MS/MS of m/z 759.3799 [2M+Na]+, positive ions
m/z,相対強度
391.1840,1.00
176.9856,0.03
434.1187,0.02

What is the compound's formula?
C19H24N6O2
Instrument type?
Bruker timsTOF Pro 2
CE:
stepped 20/40/60 eV
